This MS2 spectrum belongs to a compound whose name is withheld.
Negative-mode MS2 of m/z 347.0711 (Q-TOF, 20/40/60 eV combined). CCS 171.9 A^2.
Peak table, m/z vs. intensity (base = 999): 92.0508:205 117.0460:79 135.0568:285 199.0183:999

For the [M-H]- case the neutral comes to 347.0711 + 1.0073 = 348.0784 Da.
116 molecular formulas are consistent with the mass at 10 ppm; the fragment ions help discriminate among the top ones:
C14H10F2N6O3 +0.4 ppm, 100%
C11H15Cl2FN8 +0.9 ppm, 100%
C16H16N2O5S +1.1 ppm, 100%
Fragment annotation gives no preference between C16H16N2O5S and C14H10F2N6O3; C16H16N2O5S is the formula (+1.1 ppm, RDBE 10).
Fragment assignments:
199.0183 C7H7N2O3S-, loss of C9H8O2
92.0508 C6H6N-, loss of C10H9NO5S
Assign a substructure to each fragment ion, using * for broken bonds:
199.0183 *NS(=O)(=O)c1ccc(C(N)=O)cc1
Pretty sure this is 3-(4-carbamoylbenzenesulfonamido)-2-phenylpropanoic acid, C16H16N2O5S, SMILES NC(=O)c1ccc(S(=O)(=O)NCC(C(=O)O)c2ccccc2)cc1.
